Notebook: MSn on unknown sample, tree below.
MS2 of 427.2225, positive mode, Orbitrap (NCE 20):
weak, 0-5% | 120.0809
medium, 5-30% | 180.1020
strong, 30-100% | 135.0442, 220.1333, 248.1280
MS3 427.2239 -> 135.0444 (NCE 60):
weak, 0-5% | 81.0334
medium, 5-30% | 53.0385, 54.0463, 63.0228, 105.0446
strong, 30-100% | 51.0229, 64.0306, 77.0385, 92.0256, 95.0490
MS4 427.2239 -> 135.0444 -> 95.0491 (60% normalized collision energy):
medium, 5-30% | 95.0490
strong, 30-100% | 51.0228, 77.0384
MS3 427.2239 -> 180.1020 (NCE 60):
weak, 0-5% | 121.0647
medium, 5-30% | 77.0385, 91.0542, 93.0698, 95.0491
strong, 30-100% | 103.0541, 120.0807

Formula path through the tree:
C24H31N2O5+ -(C16H24N2O3)-> C8H7O2+ -(C2O)-> C6H7O+
C24H31N2O5+ -(C14H17NO3)-> C10H14NO2+
Question: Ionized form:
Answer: [M+H]+
Question: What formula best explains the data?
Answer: C24H30N2O5
Question: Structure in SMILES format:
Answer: COC(=O)C(Cc1ccccc1)NC(=O)C(CC(C)C)NC(=O)c1ccc(OC)cc1
